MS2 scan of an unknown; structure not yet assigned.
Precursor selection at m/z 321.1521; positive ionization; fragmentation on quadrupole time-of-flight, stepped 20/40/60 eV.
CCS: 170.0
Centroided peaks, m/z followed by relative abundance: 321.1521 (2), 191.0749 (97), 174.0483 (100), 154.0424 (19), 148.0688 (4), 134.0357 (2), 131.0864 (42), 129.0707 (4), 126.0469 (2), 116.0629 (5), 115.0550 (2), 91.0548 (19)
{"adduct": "[M+H]+", "formula": "C16H18F2N4O", "smiles": "CC1(NC(=O)Nc2ccn(CC(F)F)n2)Cc2ccccc2C1"}
